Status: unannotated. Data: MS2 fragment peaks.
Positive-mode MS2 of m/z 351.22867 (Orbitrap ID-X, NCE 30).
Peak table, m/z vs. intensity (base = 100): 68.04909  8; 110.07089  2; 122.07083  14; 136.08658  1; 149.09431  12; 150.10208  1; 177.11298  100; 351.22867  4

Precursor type [M+H]+; M(neutral) = 351.22867 - 1.0073 = 350.2214 Da.
Entry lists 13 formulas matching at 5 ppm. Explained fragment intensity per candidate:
C12H30N8O2S +0.4 ppm, 7%
C20H26N6 -1.4 ppm, 100%
C19H30N2O4 +2.4 ppm, 6%
C17H27FN6O -4.7 ppm, 100%
Tie-break: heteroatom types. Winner C20H26N6 (-1.4 ppm, RDBE 11); runner-up C17H27FN6O needs more element kinds.
Fragment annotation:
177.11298 C9H13N4+, loss of C11H14N2
149.09431 C8H11N3+, loss of C12H16N3
122.07083 C6H8N3+, loss of C14H19N3
68.04909 C4H6N+, loss of C16H21N5
Record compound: 2-tert-butyl-1-[1-({5H,6H,7H-pyrrolo[2,1-c][1,2,4]triazol-3-yl}methyl)azetidin-3-yl]-1H-1,3-benzodiazole [C20H26N6] CC(C)(C)c1nc2ccccc2n1C1CN(Cc2nnc3n2CCC3)C1
